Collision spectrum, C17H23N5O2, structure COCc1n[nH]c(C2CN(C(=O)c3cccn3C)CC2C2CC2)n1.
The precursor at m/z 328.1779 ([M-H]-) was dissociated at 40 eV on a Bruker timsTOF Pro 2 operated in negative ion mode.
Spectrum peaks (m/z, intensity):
BEGIN PEAKS
{160.0884, 21.6}
{161.0954, 14.9}
{162.1033, 34.6}
{189.1151, 37.4}
{192.1139, 92.9}
{221.1411, 11.6}
{297.1568, 15.7}
{328.1779, 100.0}
END PEAKS
Collision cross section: 194.0
